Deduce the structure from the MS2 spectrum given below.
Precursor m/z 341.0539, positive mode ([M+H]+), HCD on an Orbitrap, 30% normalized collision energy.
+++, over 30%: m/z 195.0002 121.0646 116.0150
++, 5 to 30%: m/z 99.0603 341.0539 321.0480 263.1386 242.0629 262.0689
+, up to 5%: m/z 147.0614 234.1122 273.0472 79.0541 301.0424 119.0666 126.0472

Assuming [M+H]+, subtracting the adduct gives 341.0539 - 1.0073 = 340.0466 Da for the neutral.
5 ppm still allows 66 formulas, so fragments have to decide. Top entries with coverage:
C13H13FN4O2S2 +0.7 ppm, 93%
C15H8F4N2O3 -1.4 ppm, 90%
C11H15F2N2O4PS +2.4 ppm, 88%
C10H14F2N4O3S2 -2.7 ppm, 96%
C16H12F3O3P -2.9 ppm, 79%
With C10H14F2N4O3S2, the peak at m/z 147.0614 becomes C7H9F2O+; with C13H13FN4O2S2 it stays unassigned.
C10H14F2N4O3S2 is favoured by the fragmentation data (-2.7 ppm; RDBE 5).
The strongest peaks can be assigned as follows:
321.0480 C10H14FN4O3S2+, loss of hydrogen fluoride (FH)
262.0689 C9H12F2N4OS+, loss of CH3O2S
242.0629 C9H11FN4OS+, loss of CH4FO2S
147.0614 C7H9F2O+, loss of C3H6N4O2S2
99.0603 C6H8F+, loss of C4H7FN4O3S2
Verdict: 3,3-difluoro-N-(5-methanesulfonamido-1,3,4-thiadiazol-2-yl)cyclohexane-1-carboxamide, formula C10H14F2N4O3S2, SMILES CS(=O)(=O)Nc1nnc(NC(=O)C2CCCC(F)(F)C2)s1.
Why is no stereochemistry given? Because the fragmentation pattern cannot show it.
